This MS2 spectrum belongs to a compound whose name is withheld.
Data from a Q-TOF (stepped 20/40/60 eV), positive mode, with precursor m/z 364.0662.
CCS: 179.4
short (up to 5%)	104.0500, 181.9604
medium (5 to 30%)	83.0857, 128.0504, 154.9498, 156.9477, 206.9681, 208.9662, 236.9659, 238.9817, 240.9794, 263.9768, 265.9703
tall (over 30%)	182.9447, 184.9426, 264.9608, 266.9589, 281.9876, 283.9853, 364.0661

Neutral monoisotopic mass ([M+H]+): 364.0662 - 1.0073 = 363.0589 Da
Allowing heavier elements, C16H18BrN3O2 fits at +1.9 ppm (RDBE 9).
Interpreting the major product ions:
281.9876 C10H9BrN3O2+, loss of C6H10
265.9703 C10H7BrN2O2+, loss of C6H12N
264.9608 C10H6BrN2O2+, loss of C6H13N
263.9768 C10H7BrN3O+, loss of C6H12O
238.9817 C9H8BrN2O+, loss of C7H11NO
236.9659 C9H6BrN2O+, loss of C7H13NO
154.9498 C6H4Br+, loss of C10H15N3O2
83.0857 C6H11+, loss of C10H8BrN3O2
Here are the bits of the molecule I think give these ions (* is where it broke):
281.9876 *NC(=O)Cc1noc(-c2ccccc2Br)n1
265.9703 *C(=O)Cc1noc(-c2ccccc2Br)n1
264.9608 *C(=O)Cc1noc(-c2ccccc2Br)n1
238.9817 *Cc1noc(-c2ccccc2Br)n1
With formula C16H18BrN3O2, the structure that explains the spectrum is n1oc(-c2ccccc2Br)nc1CC(=O)NC1CCCCC1.
